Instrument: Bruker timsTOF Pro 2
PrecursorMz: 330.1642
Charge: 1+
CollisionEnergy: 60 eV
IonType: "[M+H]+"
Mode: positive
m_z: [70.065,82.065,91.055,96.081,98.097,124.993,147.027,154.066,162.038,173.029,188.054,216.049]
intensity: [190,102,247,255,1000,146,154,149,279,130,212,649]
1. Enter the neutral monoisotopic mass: 329.1562
2. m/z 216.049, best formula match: C12H10NOS+
3. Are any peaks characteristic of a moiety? 91.055 = benzyl/tropylium
4. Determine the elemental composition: C18H23N3OS
5. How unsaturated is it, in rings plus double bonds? 9
6. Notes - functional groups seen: amide, tertiary amine, benzene ring, piperidine, thiazole
7. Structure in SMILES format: CN1CCC(NC(=O)c2csc(CCc3ccccc3)n2)CC1
8. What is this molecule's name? N-(1-methylpiperidin-4-yl)-2-(2-phenylethyl)-1,3-thiazole-4-carboxamide
